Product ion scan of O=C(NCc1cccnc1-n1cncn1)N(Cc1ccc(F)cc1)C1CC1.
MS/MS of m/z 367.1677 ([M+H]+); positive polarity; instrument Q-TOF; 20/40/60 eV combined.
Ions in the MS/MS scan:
ms2 = [
    (367.168, 10.6),
    (284.131, 2.3),
    (202.073, 12.5),
    (166.104, 18.5),
    (159.068, 21.8),
    (132.056, 4.4),
    (109.046, 100.0),
    (105.046, 2.6),
    (83.030, 5.1)
]
CCS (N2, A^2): 185.8
